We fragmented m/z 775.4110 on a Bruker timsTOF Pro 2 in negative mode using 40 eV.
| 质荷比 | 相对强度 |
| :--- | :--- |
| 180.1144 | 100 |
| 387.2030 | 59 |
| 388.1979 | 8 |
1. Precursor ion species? [2M-H]-
2. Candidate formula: C18H27F3N4O2
3. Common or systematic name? 1-(1-cyclohexyl-2,2,2-trifluoroethyl)-3-[(5,6-diethyl-3-oxo-2,3-dihydropyridazin-4-yl)methyl]urea
4. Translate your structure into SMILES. CCc1n[nH]c(=O)c(CNC(=O)NC(C2CCCCC2)C(F)(F)F)c1CC
